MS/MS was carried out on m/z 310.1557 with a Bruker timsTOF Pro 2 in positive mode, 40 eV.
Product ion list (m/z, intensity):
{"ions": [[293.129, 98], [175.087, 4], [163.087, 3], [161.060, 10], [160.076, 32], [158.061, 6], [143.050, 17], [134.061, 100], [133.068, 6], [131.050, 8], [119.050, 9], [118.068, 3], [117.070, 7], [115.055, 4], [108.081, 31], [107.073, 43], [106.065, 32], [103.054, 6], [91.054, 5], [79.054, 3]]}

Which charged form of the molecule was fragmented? [M+H]+. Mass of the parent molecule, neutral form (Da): 309.1477. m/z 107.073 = C7H9N+. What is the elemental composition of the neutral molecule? C18H19N3O2. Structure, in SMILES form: Cc1ccc(CC(=O)N2CCc3c(cccc3C(N)=O)C2)cn1.
